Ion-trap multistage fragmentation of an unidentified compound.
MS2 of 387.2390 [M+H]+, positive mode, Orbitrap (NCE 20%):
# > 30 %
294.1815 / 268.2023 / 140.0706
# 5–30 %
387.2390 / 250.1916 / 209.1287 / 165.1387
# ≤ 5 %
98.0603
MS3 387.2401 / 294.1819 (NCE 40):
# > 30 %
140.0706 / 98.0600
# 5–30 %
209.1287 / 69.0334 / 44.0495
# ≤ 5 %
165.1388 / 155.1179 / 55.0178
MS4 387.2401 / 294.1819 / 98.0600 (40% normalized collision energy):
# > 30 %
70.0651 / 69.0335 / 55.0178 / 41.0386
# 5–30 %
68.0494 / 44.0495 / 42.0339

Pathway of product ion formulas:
C21H31N4O3+, minus C6H7N gives C15H24N3O3+, minus C10H16N2O2 gives C5H8NO+
formula	C21H30N4O3
smiles	CN(CC1CCN(C(=O)Nc2ccccc2)CC1)C(=O)CCN1CCCC1=O
